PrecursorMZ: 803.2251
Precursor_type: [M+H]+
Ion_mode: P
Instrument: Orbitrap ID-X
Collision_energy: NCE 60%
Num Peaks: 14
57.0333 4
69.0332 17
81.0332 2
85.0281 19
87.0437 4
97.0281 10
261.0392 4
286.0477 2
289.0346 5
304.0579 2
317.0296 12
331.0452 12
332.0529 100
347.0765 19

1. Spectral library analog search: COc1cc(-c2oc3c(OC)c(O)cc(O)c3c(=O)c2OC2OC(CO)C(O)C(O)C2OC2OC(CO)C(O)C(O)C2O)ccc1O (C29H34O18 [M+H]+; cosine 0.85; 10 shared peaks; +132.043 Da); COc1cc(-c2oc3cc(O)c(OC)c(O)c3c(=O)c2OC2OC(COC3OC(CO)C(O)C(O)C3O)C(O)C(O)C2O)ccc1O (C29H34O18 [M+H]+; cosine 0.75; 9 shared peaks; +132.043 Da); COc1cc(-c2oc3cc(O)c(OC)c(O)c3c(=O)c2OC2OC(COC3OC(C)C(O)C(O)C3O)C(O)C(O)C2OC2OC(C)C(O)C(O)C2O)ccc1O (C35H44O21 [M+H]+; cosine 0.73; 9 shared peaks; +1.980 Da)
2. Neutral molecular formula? C34H42O22
3. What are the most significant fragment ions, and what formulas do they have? 347.0765 C17H15O8+, 332.0529 C16H12O8+, 331.0452 C16H11O8+, 97.0281 C5H5O2+, 87.0437 C4H7O2+, 85.0281 C4H5O2+, 69.0332 C4H5O+, 57.0333 C3H5O+
4. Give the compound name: 3-O-[b-D-Apiofuranosyl-(1-2)-[b-D-glucopyranosyl-(
5. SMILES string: C1(O)C(O)C(COC2OC(CO)C(O)C(O)C2O)OC(Oc2c(-c3ccc(O)c(OC)c3)oc3cc(O)c(OC)c(O)c3c2=O)C1OC1OCC(O)(CO)C1O
